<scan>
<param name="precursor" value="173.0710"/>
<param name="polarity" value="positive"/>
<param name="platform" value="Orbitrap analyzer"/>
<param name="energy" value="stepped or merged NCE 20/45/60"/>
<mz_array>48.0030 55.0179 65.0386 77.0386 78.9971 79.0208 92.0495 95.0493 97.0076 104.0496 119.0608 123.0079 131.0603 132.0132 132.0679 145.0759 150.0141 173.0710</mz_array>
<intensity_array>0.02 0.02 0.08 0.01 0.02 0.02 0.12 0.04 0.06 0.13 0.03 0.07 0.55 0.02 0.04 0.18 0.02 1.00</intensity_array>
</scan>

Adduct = [M+H-H2O]+
Neutral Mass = 190.0742
Formula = C10H10N2O2
Class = Organoheterocyclic compounds > Benzimidazoles
Groups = carboxylic acid; benzene ring; imidazole
Smiles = O=C(O)CCc1nc2ccccc2[nH]1
Name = Procodazole
